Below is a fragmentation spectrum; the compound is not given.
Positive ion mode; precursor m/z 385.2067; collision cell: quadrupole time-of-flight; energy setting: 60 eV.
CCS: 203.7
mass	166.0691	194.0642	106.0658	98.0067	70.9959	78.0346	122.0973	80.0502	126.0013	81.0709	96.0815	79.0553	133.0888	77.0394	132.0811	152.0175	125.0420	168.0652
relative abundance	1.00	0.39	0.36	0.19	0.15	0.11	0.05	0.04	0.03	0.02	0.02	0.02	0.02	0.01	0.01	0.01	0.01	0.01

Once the [M+H]+ adduct is accounted for, M = 385.2067 - 1.0073 = 384.1994 Da.
formula_candidates=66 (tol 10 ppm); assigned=C21H28N4OS; error=+2.7 ppm; rdbe=10
Top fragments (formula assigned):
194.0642 C10H12NOS+, loss of C11H17N3
166.0691 C9H12NS+, loss of C12H17N3O
106.0658 C7H8N+, loss of C14H21N3OS
98.0067 C4H4NS+, loss of C17H25N3O
80.0502 C5H6N+, loss of C16H23N3OS
78.0346 C5H4N+, loss of C16H25N3OS
Cleavage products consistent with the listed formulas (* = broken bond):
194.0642 *C(=O)c1sc(C2CCCC2)nc1C
166.0691 *c1sc(C2CCCC2)nc1C
106.0658 *C(C)c1ccccn1
98.0067 *c1nc(C)c(*)s1
The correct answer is 1-(2-cyclopentyl-4-methyl-1,3-thiazole-5-carbonyl)-4-[1-(pyridin-2-yl)ethyl]piperazine, C21H28N4OS, SMILES c1cccc(C(C)N2CCN(C(=O)c3sc(C4CCCC4)nc3C)CC2)n1.
